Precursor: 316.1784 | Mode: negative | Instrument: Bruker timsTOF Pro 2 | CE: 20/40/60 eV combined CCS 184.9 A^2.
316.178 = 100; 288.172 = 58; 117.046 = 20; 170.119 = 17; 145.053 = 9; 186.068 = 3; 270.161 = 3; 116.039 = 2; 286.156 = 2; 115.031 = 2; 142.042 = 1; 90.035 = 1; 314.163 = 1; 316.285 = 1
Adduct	[M-H]-
Neutral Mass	317.1852
Formula	C16H23N5O2
Smiles	CC(C)(C)CCC(CO)NC(=O)c1cncc(-n2ccnn2)c1
Name	N-(1-hydroxy-5,5-dimethylhexan-2-yl)-5-(1H-1,2,3-triazol-1-yl)pyridine-3-carboxamide
